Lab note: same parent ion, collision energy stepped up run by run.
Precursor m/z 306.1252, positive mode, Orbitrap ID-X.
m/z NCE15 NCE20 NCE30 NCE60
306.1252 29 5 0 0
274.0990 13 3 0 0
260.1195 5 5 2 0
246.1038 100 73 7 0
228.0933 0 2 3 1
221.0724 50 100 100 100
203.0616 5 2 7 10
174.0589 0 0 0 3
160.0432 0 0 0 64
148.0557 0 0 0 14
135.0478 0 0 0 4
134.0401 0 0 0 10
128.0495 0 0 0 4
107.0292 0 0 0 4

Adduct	[M+H]+
Formula	C15H16FN3O3
Smiles	c1ccc(-n2nc(C(=O)NC(C)C(=O)OC)cc2C)cc1F
